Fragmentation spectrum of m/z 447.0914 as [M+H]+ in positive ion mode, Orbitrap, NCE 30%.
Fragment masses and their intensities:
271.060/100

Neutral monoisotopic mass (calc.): 446.0849. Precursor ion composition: C21H19O11+. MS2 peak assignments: 271.060 C15H11O5+. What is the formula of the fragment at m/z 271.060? C15H11O5+. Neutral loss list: C6H8O6 (an anhydro-hexuronic acid) to 271.060. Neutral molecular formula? C21H18O11. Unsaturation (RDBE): 13. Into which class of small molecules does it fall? Phenylpropanoids and polyketides > Flavonoids > Flavonoid glycosides. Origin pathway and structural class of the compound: Shikimates and Phenylpropanoids; Flavonoids. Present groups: carboxylic acid, phenol, alcohol, glycoside, benzene ring. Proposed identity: apigenin-7-O-glucuronide. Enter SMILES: O=C(O)C1OC(Oc2cc(O)c3c(=O)cc(-c4ccc(O)cc4)oc3c2)C(O)C(O)C1O. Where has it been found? Tanacetum parthenium, Scutellaria baicalensis, among others.
